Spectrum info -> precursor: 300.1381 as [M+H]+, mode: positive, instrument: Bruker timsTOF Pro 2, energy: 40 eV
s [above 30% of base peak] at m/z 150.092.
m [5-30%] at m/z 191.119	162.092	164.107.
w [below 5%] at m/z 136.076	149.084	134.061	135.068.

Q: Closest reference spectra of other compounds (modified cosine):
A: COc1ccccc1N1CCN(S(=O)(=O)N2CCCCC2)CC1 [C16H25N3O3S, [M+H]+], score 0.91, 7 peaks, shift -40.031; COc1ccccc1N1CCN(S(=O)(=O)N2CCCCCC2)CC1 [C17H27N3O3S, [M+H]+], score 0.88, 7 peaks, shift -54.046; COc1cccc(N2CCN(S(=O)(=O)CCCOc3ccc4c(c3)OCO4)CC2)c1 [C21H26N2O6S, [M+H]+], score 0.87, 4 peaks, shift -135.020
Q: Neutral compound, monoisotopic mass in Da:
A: 299.1304
Q: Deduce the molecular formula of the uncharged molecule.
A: C13H21N3O3S
Q: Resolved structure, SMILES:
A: COc1cccc(N2CCN(S(=O)(=O)N(C)C)CC2)c1
